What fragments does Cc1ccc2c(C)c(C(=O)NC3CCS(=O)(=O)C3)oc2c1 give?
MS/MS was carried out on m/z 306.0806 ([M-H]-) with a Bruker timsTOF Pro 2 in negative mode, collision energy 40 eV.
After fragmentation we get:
63.9625/0.56 O2S-
74.9923/0.03 C2H3OS-
78.9857/1.00 CH3O2S-
96.0456/0.54 C5H6NO-
117.0718/0.18 C9H9-
145.0662/0.95 C10H9O-
161.0587/0.03
306.0841/0.02 C15H16NO4S-
CCS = 176.8
